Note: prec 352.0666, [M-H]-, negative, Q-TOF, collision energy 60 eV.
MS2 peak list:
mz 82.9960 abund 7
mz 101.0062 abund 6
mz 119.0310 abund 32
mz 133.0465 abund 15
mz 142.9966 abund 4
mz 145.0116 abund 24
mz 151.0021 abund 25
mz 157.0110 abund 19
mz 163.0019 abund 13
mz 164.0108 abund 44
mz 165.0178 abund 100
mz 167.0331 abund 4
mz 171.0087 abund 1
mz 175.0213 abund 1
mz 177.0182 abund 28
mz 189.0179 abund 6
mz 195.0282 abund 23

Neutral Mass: 353.0733
Fragments: 195.0282 C10H8FOS-, 177.0182 C10H6FS-, 165.0178 C9H6FS-, 151.0021 C8H4FS-, 145.0116 C9H5S-
Formula: C16H16FNO5S
Rdbe: 9
Groups: carboxylic acid; amide; methoxy; benzene ring; morpholine; thiophene; aryl fluoride
Smiles: OC(=O)C1COCCN1C(=O)c1sc2cccc(F)c2c1COC
